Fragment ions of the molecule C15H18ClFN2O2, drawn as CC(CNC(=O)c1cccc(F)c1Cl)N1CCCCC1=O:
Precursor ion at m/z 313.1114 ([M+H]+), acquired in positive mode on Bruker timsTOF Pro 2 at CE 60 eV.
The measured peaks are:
156.9882	999
140.1074	514
139.1236	70
128.9905	709
112.1128	340
108.9844	137
96.0814	113
82.0659	109
CCS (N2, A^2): 168.9
